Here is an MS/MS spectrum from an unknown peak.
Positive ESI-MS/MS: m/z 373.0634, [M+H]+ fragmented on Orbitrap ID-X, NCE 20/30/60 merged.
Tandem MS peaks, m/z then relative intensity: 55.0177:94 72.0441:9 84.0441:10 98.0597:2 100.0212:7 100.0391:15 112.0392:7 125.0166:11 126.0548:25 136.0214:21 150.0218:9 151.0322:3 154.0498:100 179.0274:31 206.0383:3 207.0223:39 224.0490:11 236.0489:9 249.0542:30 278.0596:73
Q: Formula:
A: C13H16N4O5S2
Q: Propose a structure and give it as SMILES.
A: CS(=O)(=O)NC(=O)CCNC(=O)CCc1nc(-c2ccsc2)no1
